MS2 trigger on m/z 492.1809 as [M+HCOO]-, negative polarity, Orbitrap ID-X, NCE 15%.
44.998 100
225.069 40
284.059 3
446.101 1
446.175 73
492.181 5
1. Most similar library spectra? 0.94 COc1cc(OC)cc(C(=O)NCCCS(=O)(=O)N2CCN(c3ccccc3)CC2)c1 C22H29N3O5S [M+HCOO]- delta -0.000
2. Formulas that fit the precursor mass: C22H29N3O5S (-0.2 ppm), C24H26N5O2P (+0.6 ppm), C19H31Cl2F4N3 (-0.9 ppm), C17H36Cl2N3O4P (+1.5 ppm), C14H28ClF2N7O5 (+4.1 ppm); 83 CHNOPSFCl formulas within 5 ppm
3. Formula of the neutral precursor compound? C22H29N3O5S
4. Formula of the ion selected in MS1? C23H30N3O7S-
5. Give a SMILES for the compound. COc1ccc(CC(=O)NCCS(=O)(=O)N2CCN(c3ccccc3)CC2)cc1OC
